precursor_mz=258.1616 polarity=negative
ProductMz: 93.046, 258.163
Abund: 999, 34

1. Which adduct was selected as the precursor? [M-H]-
2. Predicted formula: C15H21N3O
3. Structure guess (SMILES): O=C(Nc1cccnc1)NC1CCCC(C2CC2)C1
4. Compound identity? rac-3-[(1R,3S)-3-cyclopropylcyclohexyl]-1-(pyridin-3-yl)urea
5. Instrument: Bruker timsTOF Pro 2
6. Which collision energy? 20 eV
7. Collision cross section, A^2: 172.0
